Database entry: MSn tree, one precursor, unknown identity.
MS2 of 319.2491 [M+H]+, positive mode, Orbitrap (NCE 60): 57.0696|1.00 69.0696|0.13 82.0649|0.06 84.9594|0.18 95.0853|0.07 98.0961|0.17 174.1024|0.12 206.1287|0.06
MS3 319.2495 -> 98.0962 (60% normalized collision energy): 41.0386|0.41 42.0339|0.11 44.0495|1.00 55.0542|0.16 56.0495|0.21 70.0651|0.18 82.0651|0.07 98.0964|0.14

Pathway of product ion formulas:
C18H31N4O+ -(C12H19N3O)-> C6H12N+
FORMULA	C18H30N4O
SMILES	C1CCN(C(=O)C(C)(C)C)CC1Cn1cc(C2CCCC2)nn1
